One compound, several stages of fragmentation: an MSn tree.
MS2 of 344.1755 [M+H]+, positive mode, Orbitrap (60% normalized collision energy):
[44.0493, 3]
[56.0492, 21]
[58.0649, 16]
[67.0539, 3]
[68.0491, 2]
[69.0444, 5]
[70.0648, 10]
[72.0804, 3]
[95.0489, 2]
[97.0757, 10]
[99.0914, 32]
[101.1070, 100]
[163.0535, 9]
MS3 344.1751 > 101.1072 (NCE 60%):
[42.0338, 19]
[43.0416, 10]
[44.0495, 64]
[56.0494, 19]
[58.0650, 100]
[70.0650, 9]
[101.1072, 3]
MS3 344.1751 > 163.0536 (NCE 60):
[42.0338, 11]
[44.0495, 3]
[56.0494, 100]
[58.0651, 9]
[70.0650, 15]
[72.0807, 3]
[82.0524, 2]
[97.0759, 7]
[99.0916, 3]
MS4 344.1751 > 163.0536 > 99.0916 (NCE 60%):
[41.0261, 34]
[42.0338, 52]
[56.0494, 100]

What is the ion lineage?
C14H26N5O3S+ -(C9H13N3O3S)-> C5H13N2+
C14H26N5O3S+ -(C9H15N3O)-> C5H11N2O2S+ -(O2S)-> C5H11N2+
1. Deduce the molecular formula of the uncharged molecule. C14H25N5O3S
2. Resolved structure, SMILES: C1C(Cn2cccn2)CC(NS(=O)(=O)N2CCN(C)CC2)C1O
